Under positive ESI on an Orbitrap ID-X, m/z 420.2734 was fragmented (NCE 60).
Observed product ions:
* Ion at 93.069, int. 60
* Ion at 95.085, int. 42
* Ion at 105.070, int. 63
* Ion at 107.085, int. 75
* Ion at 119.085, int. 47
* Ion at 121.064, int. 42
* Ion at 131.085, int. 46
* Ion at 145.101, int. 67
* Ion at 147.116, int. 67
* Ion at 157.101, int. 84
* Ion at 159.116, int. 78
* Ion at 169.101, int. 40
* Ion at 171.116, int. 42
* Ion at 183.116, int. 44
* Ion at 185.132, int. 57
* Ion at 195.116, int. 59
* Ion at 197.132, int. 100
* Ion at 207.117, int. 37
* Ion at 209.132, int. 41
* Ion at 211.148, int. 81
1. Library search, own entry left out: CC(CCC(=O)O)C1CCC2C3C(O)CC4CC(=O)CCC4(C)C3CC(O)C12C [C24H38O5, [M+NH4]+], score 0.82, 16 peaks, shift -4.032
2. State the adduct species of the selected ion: [M+NH4]+
3. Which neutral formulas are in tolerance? C14H36Cl2N8O (+1.6 ppm), C12H35ClN10OS (-2.2 ppm), C24H34O5 (-2.6 ppm), C17H34N6O3S (-4.3 ppm), C16H35FN2O8 (+4.5 ppm); 32 CHNOPSFCl formulas within 5 ppm
4. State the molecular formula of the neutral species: C24H34O5
5. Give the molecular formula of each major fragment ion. 211.148 C16H19+, 197.132 C15H17+, 157.101 C12H13+
6. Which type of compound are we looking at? Lipids and lipid-like molecules > Steroids and steroid derivatives > Bile acids, alcohols and derivatives
7. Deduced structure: CC(CCC(=O)O)C1CCC2C3C(=O)CC4CC(=O)CCC4(C)C3CC(=O)C12C
8. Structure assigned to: dehydrocholic acid
